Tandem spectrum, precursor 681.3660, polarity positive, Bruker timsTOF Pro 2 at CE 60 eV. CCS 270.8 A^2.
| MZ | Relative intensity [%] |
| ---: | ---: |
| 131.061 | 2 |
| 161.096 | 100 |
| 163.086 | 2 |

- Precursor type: [2M+H]+
- Anyone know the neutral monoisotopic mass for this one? 340.1787
- Formula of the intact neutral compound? C20H24N2O3
- Tentative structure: COCC(=O)Nc1ccccc1NC(=O)c1ccc(C(C)(C)C)cc1
